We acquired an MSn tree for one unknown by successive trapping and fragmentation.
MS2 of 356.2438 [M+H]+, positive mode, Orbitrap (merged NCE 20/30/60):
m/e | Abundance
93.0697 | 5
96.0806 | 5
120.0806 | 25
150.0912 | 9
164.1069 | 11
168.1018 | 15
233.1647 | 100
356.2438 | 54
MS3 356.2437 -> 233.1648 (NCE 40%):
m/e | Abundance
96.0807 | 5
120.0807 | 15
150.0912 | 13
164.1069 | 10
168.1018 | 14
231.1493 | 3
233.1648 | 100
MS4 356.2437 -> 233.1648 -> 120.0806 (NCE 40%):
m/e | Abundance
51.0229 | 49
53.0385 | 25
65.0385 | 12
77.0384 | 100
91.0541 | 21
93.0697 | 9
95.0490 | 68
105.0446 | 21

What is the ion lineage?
C20H30N5O+ -(C6H9N3)-> C14H21N2O+ -(C6H11NO)-> C8H10N+
Question: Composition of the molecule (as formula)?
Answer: C20H29N5O
Question: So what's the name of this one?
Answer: N-{1-[(4-methoxy-3,5-dimethylpyridin-2-yl)methyl]piperidin-3-yl}-N,5-dimethylpyrimidin-2-amine
Question: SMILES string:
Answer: COc1c(C)cnc(CN2CCCC(N(C)c3ncc(C)cn3)C2)c1C
